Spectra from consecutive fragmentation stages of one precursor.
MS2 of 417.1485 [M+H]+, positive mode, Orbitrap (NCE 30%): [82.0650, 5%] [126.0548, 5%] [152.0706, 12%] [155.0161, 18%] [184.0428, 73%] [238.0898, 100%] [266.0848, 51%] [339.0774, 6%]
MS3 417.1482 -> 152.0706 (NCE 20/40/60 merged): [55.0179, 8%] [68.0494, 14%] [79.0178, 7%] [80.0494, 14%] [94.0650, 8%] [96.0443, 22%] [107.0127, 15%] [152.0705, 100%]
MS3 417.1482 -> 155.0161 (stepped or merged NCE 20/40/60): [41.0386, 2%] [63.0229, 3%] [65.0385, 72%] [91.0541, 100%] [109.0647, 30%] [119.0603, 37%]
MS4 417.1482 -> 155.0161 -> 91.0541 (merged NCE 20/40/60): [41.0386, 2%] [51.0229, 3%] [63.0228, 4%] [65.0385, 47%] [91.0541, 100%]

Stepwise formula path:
C21H25N2O5S+ -(C13H15NO3S)-> C8H10NO2+
C21H25N2O5S+ -(C14H18N2O3)-> C7H7O2S+ -(O2S)-> C7H7+
Q: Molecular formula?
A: C21H24N2O5S
Q: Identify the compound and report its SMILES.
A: c1cc(NC(=O)C2CCN(S(=O)(=O)c3ccc(C)cc3)CC2)cc2c1OCCO2
